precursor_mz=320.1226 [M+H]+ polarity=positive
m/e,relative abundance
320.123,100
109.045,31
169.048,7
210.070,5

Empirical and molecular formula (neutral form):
C16H18FN3OS
Which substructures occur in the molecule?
thioether, benzene ring, pyrimidine, aryl fluoride
Which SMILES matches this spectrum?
Cc1cc(=O)n(Cc2cccc(F)c2)c(N2CCSCC2)n1
Which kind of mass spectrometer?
Orbitrap ID-X
Collision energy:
NCE 20%
